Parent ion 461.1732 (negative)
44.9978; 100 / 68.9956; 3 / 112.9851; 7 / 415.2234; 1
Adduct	[M+HCOO]-
Candidate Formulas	C28H23F3 (-0.5 ppm), C16H33ClN2O6S (+0.5 ppm), C22H25FN2O5 (+0.6 ppm), C16H29N6O3PS (-2.3 ppm), C18H32F3O3PS (-2.9 ppm); 68 CHNOPSFCl formulas within 5 ppm
Formula	C22H25FN2O5
Fragments	44.9978 CHO2-
Groups	amide; alcohol; carbamate; benzene ring; pyrrolidine; aryl fluoride
Smiles	CN(CCOc1ccccc1F)C(=O)C1CC(O)CN1C(=O)OCc1ccccc1
Instrument	Orbitrap ID-X
Collision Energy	stepped or merged NCE 15/20/60
